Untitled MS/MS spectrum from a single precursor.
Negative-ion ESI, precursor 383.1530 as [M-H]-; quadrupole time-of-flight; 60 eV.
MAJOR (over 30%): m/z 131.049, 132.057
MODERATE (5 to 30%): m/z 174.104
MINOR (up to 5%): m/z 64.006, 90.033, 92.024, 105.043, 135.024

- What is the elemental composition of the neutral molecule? C20H21FN4O3
- So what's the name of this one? 2-(4-fluorophenyl)-3-{[6-methyl-1-(propan-2-yl)-1H-pyrazolo[3,4-b]pyridin-5-yl]formamido}propanoic acid
- SMILES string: c1cc(C(CNC(=O)c2cc3cnn(C(C)C)c3nc2C)C(=O)O)ccc1F
